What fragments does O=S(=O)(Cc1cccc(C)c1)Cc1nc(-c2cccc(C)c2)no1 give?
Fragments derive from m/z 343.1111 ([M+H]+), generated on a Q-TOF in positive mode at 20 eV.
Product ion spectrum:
- Tall (above 30% of base peak): 105.0703 [C8H9+],133.0764 [C8H9N2+]
- Medium (5-30%): 119.0858,121.0656
- Short (below 5%): 162.0919,279.1498
